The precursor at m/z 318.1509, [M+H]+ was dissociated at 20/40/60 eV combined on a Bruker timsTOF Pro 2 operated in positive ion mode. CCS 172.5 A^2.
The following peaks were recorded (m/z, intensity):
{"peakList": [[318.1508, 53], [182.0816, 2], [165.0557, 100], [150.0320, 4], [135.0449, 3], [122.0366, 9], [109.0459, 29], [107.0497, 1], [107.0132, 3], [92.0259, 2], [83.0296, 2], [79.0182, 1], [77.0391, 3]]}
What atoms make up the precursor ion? C18H21FNO3+. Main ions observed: 165.0557 C9H9O3+, 122.0366 C7H6O2+, 109.0459 C7H6F+. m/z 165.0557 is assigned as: C9H9O3+. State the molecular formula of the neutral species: C18H20FNO3. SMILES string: COc1ccc(C(=O)NC(C)Cc2ccccc2F)c(OC)c1.
